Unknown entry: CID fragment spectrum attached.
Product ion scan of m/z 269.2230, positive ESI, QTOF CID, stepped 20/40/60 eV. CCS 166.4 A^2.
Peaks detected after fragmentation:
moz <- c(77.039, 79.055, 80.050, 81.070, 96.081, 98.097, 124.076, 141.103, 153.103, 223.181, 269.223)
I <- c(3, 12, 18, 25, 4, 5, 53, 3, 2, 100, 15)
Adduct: [M+H]+
Fragments: 223.181 C13H23N2O+; 124.076 C7H10NO+; 81.070 C6H9+; 80.050 C5H6N+; 79.055 C6H7+
Neutral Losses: C2H6O (ethanol) to 223.181
Formula: C15H28N2O2
Smiles: C(C)(C)C(CCNC(=O)N1CC2CCC1C2)OCC
Name: N-(3-ethoxy-4-methylpentyl)-2-azabicyclo[2.2.1]heptane-2-carboxamide
